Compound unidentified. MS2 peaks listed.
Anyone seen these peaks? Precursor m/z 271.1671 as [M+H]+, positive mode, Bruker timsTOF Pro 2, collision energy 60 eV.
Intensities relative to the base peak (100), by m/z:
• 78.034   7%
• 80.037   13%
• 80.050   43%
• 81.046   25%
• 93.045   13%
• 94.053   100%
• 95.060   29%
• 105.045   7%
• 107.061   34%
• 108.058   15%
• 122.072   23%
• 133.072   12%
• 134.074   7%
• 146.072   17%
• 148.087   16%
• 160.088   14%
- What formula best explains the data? C14H18N6
- Can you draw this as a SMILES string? Cc1cnc(C)c(N2CCN(c3ccnnc3)CC2)n1
